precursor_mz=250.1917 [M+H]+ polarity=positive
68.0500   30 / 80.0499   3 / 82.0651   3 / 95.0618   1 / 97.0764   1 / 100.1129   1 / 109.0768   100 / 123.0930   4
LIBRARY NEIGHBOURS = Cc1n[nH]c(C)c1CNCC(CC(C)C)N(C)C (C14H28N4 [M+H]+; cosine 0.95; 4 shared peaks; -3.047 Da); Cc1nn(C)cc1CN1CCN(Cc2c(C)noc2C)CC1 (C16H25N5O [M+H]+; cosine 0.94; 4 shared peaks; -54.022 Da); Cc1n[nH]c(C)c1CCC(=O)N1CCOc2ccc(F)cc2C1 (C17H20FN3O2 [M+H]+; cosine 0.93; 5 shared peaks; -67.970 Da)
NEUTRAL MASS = 249.1841
FORMULA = C14H23N3O
GROUPS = amide; pyrrolidine; pyrazole
SMILES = Cc1n[nH]c(C)c1CCC(=O)N1CC(C)CC1C
INSTRUMENT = Bruker timsTOF Pro 2
COLLISION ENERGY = 60 eV
CCS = 165.0
